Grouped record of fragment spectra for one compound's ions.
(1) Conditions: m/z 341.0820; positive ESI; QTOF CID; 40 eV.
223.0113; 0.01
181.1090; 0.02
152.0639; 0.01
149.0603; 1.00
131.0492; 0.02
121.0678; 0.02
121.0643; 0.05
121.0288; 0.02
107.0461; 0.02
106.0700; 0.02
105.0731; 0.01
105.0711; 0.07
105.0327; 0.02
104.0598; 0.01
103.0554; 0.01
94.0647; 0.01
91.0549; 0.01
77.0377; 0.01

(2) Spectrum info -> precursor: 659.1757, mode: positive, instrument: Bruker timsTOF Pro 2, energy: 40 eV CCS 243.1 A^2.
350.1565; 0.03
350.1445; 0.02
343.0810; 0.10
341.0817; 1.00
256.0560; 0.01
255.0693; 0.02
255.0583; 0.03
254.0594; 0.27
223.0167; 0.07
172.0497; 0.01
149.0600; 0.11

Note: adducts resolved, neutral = 318.0928 from 341.0820 as [M+Na]+; 318.0932 from 659.1757 as [2M+Na]+.
Formula: C17H18O4S
Fragments: from the [2M+Na]+ precursor, 341.0817 C17H18NaO4S+, 149.0600 C9H9O2+
Smiles: Cc1ccccc1CS(=O)(=O)Cc1cccc2c1OCCO2
